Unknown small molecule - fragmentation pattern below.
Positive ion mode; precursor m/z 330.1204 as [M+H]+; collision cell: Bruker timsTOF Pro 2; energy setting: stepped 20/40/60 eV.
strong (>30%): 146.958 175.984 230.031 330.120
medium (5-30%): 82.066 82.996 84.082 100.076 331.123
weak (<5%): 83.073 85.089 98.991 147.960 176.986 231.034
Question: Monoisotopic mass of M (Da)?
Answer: 329.1119
Question: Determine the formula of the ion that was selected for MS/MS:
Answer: C15H24NO3S2+
Question: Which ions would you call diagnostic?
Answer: 84.082 = tetrahydropyridinium (piperidine type)
Question: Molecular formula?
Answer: C15H23NO3S2
Question: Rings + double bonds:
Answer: 5
Question: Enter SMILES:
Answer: C1CCC(COC2CCN(S(=O)(=O)c3ccsc3)CC2)C1
